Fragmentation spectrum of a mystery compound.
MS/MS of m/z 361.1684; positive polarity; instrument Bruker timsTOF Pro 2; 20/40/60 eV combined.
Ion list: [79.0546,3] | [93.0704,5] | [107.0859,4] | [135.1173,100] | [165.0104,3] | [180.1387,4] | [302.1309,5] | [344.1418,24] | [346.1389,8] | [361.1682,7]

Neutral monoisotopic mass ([M+H]+): 361.1684 - 1.0073 = 360.1611 Da
Formula: C20H25ClN2O2, +1.9 ppm, RDBE 9 (one of 75 candidates at 10 ppm).
Fragment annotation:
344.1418 C20H23ClNO2+, loss of ammonia (H3N)
302.1309 C18H21ClNO+, loss of C2H5NO
180.1387 C11H18NO+, loss of C9H8ClNO
135.1173 C10H15+, loss of C10H11ClN2O2
107.0859 C8H11+, loss of C12H15ClN2O2
93.0704 C7H9+, loss of C13H17ClN2O2
79.0546 C6H7+, loss of C14H19ClN2O2
The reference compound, Clc1cccc(C(CC(N)=O)NC(=O)C23CC4CC(CC(C4)C2)C3)c1, has the formula C20H25ClN2O2.
